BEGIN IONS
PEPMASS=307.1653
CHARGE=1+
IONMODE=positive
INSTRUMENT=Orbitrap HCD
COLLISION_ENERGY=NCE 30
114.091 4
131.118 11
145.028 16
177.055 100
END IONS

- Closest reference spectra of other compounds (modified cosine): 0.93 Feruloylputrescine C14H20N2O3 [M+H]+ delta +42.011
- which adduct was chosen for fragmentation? [M+H]+
- Formula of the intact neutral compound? C16H22N2O4
- Any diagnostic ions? 177.055 = feruloyl acylium
- What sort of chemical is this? Phenylpropanoids and polyketides > Cinnamic acids and derivatives > Hydroxycinnamic acids and derivatives
- Which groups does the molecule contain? amide, phenol, methoxy, benzene ring
- Structure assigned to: (E)-N-(4-acetamidobutyl)-3-(4-hydroxy-3-methoxyphenyl)prop-2-enamide
- Write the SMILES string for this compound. COc1cc(C=CC(=O)NCCCCNC(C)=O)ccc1O
